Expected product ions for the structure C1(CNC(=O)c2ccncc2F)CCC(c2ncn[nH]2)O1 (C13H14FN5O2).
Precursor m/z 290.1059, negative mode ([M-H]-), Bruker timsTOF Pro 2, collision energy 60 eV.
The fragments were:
76.0189	21	C5H2N-
77.0153	2
78.0352	4	C5H4N-
94.0414	4	C4H4N3-
96.0251	54	C5H3FN-
107.0482	8
108.0564	100	C5H6N3-
118.0404	3	C6H4N3-
170.0339	2
CCS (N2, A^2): 162.4
